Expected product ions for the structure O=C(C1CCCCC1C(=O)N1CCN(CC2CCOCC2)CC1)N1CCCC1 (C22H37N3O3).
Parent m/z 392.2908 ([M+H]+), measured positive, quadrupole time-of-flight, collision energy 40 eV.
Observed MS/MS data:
98.061 110
180.139 116
183.150 33
185.165 36
208.134 999
293.223 37
321.218 417
Collision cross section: 196.6
